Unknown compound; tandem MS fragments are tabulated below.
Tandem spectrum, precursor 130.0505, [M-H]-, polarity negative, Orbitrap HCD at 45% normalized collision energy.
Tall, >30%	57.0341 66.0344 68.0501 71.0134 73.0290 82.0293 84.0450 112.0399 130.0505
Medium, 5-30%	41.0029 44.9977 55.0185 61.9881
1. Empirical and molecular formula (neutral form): C5H9NO3
2. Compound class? Carboxylic acids and derivatives / Amino acids, peptides, and analogues
3. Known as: cis-4-Hydroxy-D-proline
4. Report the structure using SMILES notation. O=C(O)C1CC(O)CN1
5. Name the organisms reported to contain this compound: Vicia faba, Caenorhabditis elegans, among others
